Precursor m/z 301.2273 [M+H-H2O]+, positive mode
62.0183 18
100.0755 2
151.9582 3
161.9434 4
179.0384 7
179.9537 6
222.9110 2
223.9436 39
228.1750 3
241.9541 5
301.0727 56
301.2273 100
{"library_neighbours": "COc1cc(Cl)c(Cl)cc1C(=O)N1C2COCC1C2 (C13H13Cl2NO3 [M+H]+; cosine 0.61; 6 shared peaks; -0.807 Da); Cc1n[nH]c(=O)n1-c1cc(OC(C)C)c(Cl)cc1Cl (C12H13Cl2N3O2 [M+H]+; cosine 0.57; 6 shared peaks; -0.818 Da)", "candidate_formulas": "C19H30N2O2 (-0.4 ppm), C14H31ClN6 (+2.2 ppm), C12H30N8S (-2.6 ppm); 5 CHNOPSFCl formulas within 5 ppm", "formula": "C19H30N2O2", "smiles": "OCCN1CCN(CC(O)c2ccc(C3CCCC3)cc2)CC1", "instrument": "Orbitrap ID-X", "collision_energy": "NCE 20%"}
